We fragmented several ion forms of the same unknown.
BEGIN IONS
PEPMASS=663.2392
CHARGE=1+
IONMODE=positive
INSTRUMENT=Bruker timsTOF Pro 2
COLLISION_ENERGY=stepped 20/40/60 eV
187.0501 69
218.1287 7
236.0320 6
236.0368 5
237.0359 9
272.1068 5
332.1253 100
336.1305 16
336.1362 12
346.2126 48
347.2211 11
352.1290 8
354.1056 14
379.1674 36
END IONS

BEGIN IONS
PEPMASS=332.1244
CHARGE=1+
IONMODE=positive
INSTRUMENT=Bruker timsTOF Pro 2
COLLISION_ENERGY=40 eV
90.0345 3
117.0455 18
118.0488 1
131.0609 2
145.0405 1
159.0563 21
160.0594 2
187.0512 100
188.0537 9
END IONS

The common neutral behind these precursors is 331.1160 from 663.2392 as [2M+H]+; 331.1171 from 332.1244 as [M+H]+.
Formula: C16H17N3O5. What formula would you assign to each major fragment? from the [M+H]+ precursor, 187.0512 C10H7N2O2+; 159.0563 C9H7N2O+; 117.0455 C7H5N2+; 90.0345 C6H4N+. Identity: 2-{4-[3-(5-methyl-1,2,4-oxadiazol-3-yl)benzoyl]morpholin-2-yl}acetic acid. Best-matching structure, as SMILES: Cc1nc(-c2cccc(C(=O)N3CCOC(CC(=O)O)C3)c2)no1.
